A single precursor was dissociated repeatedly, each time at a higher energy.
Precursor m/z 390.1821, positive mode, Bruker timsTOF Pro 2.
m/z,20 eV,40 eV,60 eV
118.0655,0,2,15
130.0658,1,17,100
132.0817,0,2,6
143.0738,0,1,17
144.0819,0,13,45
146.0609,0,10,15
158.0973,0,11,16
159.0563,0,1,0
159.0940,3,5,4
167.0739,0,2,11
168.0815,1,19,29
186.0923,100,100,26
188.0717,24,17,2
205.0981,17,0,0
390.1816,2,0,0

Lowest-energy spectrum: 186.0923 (C12H12NO+) on top. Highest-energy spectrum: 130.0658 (C9H8N+) on top.
Precursor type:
[M+H]+
Top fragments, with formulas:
205.0981 C11H13N2O2+; 188.0717 C11H10NO2+; 186.0923 C12H12NO+; 168.0815 C12H10N+; 167.0739 C12H9N+; 158.0973 C11H12N+; 144.0819 C10H10N+; 143.0738 C10H9N+
Elemental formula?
C23H23N3O3
Which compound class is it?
Organic acids and derivatives / Carboxylic acids and derivatives
Top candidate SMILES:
O=C(CCCc1c[nH]c2ccccc12)NC(Cc1c[nH]c2ccccc12)C(=O)O
